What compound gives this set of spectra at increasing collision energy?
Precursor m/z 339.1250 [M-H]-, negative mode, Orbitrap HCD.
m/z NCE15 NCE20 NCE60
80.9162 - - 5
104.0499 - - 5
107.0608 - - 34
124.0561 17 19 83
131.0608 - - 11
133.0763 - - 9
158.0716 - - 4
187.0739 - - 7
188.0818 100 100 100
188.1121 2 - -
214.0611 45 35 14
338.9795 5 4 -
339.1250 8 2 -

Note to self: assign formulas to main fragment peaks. 214.0611 C11H8N3O2-, 188.0818 C10H10N3O-, 131.0608 C8H7N2-, 124.0561 C7H7FN-. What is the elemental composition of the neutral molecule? C18H17FN4O2. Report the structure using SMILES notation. Cc1ccn2c(=O)c(NC(=O)Nc3ccc(C)c(F)c3)c(C)nc2c1.
